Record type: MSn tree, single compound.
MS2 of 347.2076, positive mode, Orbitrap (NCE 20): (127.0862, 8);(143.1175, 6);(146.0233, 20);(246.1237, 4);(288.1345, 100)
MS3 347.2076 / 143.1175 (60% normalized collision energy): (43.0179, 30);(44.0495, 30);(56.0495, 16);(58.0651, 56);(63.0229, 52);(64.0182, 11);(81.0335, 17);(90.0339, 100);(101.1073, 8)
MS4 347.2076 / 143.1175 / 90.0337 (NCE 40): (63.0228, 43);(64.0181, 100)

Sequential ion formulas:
C18H27N4O3+, minus C11H12N2O2 gives C7H15N2O+, minus CH11NO gives C6H4N+
1. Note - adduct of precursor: [M+H]+
2. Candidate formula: C18H26N4O3
3. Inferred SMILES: CC(=O)N1CCCN(C(=O)Nc2ccc(C(=O)NC(C)C)cc2)CC1
